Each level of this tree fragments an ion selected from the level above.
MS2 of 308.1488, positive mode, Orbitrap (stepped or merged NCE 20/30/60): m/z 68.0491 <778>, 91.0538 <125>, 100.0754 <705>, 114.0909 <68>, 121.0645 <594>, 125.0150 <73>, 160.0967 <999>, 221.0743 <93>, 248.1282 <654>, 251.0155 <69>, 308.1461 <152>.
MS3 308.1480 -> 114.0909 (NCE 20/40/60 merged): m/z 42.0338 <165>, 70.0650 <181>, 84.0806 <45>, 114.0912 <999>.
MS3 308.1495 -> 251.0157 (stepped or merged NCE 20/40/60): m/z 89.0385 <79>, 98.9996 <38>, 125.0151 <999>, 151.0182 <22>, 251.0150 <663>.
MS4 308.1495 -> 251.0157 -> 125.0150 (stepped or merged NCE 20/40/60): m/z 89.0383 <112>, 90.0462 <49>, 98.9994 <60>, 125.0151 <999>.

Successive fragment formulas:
C16H22NO5+ -(C10H10O4)-> C6H12NO+
1. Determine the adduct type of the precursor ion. [M+H]+
2. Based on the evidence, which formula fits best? C16H21NO5
3. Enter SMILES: COC(=O)C1CC(OC)CN1C(=O)Cc1cccc(OC)c1
